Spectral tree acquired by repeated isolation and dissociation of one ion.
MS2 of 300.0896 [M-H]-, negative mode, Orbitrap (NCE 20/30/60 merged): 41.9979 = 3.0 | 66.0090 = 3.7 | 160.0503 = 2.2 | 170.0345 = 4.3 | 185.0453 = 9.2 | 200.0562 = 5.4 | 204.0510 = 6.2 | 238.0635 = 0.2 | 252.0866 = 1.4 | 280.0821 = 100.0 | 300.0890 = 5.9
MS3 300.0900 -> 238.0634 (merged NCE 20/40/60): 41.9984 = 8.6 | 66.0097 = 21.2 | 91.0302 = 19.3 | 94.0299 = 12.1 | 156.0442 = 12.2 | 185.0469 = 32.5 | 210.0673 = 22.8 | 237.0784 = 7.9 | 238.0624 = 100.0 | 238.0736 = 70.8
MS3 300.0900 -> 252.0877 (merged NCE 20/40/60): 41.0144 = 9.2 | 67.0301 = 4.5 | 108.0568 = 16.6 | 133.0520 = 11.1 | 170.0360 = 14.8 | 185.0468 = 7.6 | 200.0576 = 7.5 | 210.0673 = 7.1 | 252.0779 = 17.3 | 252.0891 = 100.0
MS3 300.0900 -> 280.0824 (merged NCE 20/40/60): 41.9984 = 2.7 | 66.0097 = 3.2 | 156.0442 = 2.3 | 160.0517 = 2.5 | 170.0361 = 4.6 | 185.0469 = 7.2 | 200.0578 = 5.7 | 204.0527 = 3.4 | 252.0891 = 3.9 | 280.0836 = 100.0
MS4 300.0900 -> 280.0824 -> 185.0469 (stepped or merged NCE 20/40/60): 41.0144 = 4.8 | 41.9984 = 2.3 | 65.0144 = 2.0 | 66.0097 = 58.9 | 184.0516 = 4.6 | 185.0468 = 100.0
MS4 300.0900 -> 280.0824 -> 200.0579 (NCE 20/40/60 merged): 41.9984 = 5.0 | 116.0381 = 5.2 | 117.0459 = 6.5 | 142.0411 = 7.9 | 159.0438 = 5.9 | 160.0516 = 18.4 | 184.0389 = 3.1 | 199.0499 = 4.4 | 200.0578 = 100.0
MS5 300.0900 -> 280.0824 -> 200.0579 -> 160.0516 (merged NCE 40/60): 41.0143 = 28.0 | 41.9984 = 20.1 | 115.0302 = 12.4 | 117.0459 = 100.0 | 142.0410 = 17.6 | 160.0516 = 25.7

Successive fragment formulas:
C14H11FN5O2- -(CHFO)-> C13H10N5O-
C14H11FN5O2- -(FH)-> C14H10N5O2-
FORMULA	C14H12FN5O2
SMILES	Cc1nc2nc(NC(=O)c3ccccc3F)[nH]n2c(=O)c1C
